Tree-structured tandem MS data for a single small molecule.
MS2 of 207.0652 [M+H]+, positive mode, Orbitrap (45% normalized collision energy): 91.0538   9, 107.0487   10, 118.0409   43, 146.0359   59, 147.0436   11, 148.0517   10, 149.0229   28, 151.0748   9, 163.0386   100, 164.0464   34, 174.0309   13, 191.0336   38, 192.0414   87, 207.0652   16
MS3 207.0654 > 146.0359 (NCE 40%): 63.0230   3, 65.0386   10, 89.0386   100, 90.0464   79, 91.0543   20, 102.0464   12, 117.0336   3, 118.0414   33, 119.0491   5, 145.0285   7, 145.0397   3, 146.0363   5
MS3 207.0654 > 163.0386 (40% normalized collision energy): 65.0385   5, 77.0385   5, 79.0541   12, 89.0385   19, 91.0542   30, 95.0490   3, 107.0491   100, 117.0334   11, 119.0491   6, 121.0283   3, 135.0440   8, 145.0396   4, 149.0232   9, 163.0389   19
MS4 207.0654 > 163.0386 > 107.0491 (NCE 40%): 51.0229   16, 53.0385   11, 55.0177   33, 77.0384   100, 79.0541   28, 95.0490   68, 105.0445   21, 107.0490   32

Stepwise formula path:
C11H11O4+ -(C2H5O2)-> C9H6O2+
C11H11O4+ -(C2H4O)-> C9H7O3+ -(C2O2)-> C7H7O+
1. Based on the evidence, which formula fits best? C11H10O4
2. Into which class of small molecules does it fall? Phenylpropanoids and polyketides > Coumarins and derivatives
3. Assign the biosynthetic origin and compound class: Shikimates and Phenylpropanoids > Coumarins
4. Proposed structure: COc1ccc2ccc(=O)oc2c1OC
5. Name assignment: 7,8-Dimethoxycoumarin
6. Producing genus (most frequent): Citrus
